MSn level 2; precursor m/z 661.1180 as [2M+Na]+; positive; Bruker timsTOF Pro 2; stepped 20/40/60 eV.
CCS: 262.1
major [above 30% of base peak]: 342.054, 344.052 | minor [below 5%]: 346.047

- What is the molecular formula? C13H18ClNO4S
